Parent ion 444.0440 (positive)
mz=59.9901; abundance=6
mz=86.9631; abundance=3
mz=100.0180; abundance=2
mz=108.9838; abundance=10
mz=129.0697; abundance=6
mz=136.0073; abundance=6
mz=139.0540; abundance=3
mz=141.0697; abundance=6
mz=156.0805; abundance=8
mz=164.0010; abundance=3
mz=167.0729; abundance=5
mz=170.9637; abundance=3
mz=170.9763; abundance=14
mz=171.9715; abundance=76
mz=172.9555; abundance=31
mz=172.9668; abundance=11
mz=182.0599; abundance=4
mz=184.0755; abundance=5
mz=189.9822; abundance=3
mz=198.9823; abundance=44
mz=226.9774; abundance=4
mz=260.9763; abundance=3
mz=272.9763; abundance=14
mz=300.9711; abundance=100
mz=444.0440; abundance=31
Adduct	[M+H]+
Formula	C20H15Cl2N5OS
Precursor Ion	C20H16Cl2N5OS+
Groups	amide; thioether; benzene ring; aryl chloride
Smiles	Nn1c(SCC(=O)Nc2ccc3ccccc3c2)nnc1-c1ccc(Cl)c(Cl)c1
Instrument	Orbitrap ID-X, MSn scans merged into one pseudo-MS2
Collision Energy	merged NCE 20/30/40/60
